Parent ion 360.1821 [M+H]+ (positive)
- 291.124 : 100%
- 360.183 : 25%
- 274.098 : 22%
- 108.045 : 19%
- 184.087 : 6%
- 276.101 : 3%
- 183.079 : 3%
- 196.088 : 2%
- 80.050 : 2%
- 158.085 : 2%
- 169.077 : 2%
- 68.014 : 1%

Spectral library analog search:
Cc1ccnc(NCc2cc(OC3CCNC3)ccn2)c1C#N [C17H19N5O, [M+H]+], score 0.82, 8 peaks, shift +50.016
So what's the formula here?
C21H21N5O
Annotate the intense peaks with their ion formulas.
291.124 C17H15N4O+, 274.098 C17H12N3O+, 108.045 C6H6NO+
Neutral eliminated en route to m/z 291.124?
C4H7N
Identify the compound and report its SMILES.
Cc1c(C#N)c(NCc2cc(OC3CCNC3)ccn2)nc2ccccc12
Which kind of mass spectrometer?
Bruker timsTOF Pro 2
Which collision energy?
stepped 20/40/60 eV
Collision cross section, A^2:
194.1
